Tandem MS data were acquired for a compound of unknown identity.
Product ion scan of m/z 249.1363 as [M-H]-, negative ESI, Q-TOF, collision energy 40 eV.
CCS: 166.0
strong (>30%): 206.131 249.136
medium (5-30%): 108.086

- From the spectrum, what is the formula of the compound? C12H18N4O2
- Proposed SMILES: O=C(c1nc(=O)[nH][nH]1)N1CCC2(CCCCC2)C1
